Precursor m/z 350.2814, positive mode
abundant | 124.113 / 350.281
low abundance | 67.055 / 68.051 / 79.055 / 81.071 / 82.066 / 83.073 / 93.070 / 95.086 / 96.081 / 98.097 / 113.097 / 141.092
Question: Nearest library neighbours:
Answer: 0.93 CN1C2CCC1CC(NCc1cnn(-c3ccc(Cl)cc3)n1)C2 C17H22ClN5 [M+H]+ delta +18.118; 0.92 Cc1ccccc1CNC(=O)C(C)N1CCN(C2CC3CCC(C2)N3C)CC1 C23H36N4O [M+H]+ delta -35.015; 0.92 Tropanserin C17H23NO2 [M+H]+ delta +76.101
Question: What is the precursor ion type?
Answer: [M+H]+
Question: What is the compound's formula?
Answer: C20H35N3O2
Question: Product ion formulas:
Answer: 124.113 C8H14N+; 83.073 C5H9N+; 82.066 C5H8N+; 81.071 C6H9+
Question: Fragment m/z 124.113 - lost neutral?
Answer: C12H22N2O2
Question: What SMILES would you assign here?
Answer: COCCC1(C(=O)N2CCN(C3CC4CCC(C3)N4C)CC2)CCC1
Question: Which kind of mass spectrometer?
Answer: Bruker timsTOF Pro 2
Question: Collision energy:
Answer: 20/40/60 eV combined
Question: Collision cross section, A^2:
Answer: 186.0
